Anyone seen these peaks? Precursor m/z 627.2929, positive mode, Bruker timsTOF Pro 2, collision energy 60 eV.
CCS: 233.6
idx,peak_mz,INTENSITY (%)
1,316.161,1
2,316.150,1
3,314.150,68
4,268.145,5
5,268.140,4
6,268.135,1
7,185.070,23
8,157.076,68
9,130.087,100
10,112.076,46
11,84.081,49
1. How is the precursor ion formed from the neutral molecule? [2M+H]+
2. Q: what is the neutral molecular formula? C17H19N3O3
3. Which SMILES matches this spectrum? CC1(C(=O)O)CCN(C(=O)Cc2ccc(-n3cccn3)cc2)C1
